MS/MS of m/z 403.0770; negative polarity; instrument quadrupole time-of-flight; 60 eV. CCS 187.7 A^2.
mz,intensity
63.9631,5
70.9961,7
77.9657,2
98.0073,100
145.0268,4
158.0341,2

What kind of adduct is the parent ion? [M-H]-
Provide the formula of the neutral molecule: C17H19F3N2O2S2
Give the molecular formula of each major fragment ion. 145.0268 C7H4F3-; 98.0073 C4H4NS-; 63.9631 O2S-
Can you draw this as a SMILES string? Cc1csc(C2(NS(=O)(=O)Cc3cccc(C(F)(F)F)c3)CCCC2)n1
